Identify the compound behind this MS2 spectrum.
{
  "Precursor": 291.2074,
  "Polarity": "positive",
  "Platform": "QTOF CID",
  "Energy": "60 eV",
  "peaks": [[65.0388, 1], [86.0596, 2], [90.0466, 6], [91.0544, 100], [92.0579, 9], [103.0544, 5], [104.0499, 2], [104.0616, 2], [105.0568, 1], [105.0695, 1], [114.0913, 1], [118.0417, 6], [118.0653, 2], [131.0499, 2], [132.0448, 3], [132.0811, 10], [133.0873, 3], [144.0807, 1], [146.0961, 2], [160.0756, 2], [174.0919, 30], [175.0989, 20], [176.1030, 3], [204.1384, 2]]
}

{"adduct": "[M+H]+", "neutral_mass": "290.1994", "precursor_ion": "C17H27N2O2+", "fragments": "175.0989 C11H13NO+, 174.0919 C11H12NO+, 132.0811 C9H10N+, 118.0417 C8H6O+, 91.0544 C7H7+", "diagnostic_ions": "91.0544 = benzyl/tropylium", "formula": "C17H26N2O2", "rdbe": "6", "groups": "amide, tertiary amine, benzene ring, morpholine", "smiles": "CCC(C(=O)N(C)CCN1CCOCC1)c1ccccc1"}
